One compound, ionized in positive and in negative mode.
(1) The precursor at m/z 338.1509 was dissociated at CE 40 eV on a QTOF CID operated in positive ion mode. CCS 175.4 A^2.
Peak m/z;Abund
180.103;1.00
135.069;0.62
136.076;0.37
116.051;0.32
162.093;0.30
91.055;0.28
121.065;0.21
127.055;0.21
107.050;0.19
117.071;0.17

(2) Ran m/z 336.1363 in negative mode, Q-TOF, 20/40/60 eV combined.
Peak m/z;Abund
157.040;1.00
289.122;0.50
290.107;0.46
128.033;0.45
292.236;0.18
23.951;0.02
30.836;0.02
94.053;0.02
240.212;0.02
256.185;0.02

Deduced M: 337.1436 from 338.1509 as [M+H]+; 337.1436 from 336.1363 as [M-H]-.
Formula: C19H19N3O3
Fragments: from the [M+H]+ precursor, 180.103 C10H14NO2+; 162.093 C10H12NO+; 136.076 C8H10NO+; 135.069 C8H9NO+; 116.051 C8H6N+
Smiles: N1(C(=O)NCc2cccc(C#N)c2)CCOC(c2cccc(O)c2)C1
